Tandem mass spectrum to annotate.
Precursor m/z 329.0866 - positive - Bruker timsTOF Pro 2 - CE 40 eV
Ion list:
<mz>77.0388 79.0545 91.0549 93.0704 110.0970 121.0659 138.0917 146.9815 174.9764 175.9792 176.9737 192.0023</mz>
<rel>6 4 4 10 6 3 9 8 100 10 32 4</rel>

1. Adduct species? [M+H]+
2. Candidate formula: C15H15ClF2N2O2
3. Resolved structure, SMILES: O=C1CCC(NC(=O)c2c(F)ccc(F)c2Cl)C(C2CC2)N1
